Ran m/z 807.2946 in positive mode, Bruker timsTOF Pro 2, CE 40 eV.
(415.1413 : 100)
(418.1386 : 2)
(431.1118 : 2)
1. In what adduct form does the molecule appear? [2M+Na]+
2. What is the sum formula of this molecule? C18H24N4O4S
